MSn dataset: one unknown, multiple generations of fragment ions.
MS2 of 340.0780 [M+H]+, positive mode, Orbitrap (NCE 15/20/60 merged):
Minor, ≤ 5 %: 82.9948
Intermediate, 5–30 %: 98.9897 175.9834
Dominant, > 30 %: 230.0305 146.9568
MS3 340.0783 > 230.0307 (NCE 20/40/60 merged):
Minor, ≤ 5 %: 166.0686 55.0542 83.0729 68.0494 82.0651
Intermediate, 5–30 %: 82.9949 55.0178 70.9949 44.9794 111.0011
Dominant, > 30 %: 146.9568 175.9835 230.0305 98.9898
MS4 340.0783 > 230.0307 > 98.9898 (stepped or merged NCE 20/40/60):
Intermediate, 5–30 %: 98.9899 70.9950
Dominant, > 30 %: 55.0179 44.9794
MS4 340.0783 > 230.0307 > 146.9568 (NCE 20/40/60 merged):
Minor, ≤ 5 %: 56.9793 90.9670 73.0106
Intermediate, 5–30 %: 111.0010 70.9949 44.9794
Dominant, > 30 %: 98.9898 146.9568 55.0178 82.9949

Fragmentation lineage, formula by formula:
C14H18N3O3S2+ -(C5H6N2O)-> C9H12NO2S2+ -(C5H9N)-> C4H3O2S2+
Formula: C14H17N3O3S2
Smiles: Cc1ccc(OC2CCCN(S(=O)(=O)c3cccs3)C2)nn1
